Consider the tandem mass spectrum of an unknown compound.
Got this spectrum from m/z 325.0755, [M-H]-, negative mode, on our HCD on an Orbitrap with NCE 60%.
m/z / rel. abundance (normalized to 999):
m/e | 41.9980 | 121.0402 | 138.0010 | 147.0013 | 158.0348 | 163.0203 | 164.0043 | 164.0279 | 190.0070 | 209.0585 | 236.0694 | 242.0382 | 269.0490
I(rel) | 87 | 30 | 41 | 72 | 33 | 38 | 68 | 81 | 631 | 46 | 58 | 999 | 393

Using [M-H]-, the arithmetic 325.0755 + 1.0073 gives 326.0828 Da for M.
Tolerance 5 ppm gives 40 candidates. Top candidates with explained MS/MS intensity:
C9H17ClFN6O2P +1.4 ppm, 94%
C9H11FN10OS +1.8 ppm, 100%
C16H14N4O2S -3.0 ppm, 99%
C10H13F3N4O5 -3.2 ppm, 93%
Rather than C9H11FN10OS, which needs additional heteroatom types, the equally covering C16H14N4O2S is selected (-3.0 ppm, RDBE 12).
Main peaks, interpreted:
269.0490 C13H9N4OS-, loss of C3H4O
190.0070 C8H4N3OS-, loss of C8H9NO
164.0279 C7H6N3S-, loss of C9H7NO2
147.0013 C7H3N2S-, loss of C9H10N2O2
41.9980 CNO-, loss of C15H13N3OS; cyanate
For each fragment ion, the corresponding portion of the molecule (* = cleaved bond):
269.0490 *Nc1nc2ccc(NC(=O)c3cccnc3)cc2s1
164.0279 *Nc1ccc2nc(N*)sc2c1
The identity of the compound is CCC(=O)Nc1nc2ccc(NC(=O)c3cccnc3)cc2s1, formula C16H14N4O2S.
Other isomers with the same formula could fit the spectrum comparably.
